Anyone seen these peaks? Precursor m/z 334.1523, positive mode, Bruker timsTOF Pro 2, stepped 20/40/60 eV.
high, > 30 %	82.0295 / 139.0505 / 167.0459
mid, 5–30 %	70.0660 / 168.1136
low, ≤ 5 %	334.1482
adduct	[M+H]+
formula	C15H19N5O4
smiles	CCc1nc(C2CCCN2C(=O)Cn2ccc(=O)n(C)c2=O)no1
